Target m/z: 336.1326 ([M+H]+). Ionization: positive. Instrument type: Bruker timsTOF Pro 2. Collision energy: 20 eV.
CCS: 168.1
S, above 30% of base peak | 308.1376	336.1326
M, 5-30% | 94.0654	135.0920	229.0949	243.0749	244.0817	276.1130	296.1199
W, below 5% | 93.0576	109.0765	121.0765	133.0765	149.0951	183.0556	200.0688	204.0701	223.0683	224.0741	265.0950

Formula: C17H16F3N3O
Smiles: O=C1NCCN(Cc2ccccn2)C1c1ccccc1C(F)(F)F
Name: 4-[(pyridin-2-yl)methyl]-3-[2-(trifluoromethyl)phenyl]piperazin-2-one
